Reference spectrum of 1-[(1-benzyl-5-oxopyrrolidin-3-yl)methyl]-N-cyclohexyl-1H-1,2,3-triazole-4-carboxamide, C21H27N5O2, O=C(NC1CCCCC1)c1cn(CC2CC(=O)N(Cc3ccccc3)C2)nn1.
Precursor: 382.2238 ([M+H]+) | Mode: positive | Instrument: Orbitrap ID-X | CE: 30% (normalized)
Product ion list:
m/z:82.029 rel:3 ion:C4H4NO+; m/z:83.085 rel:2 ion:C6H11+; m/z:91.054 rel:20 ion:C7H7+; m/z:100.112 rel:6 ion:C6H14N+; m/z:120.081 rel:4 ion:C8H10N+;
m/z:125.071 rel:3; m/z:146.097 rel:6 ion:C10H12N+; m/z:172.076 rel:11 ion:C11H10NO+; m/z:181.134 rel:3; m/z:215.118 rel:2;
m/z:227.118 rel:2; m/z:229.134 rel:7; m/z:255.113 rel:100; m/z:272.140 rel:2; m/z:273.124 rel:5;
m/z:354.218 rel:5
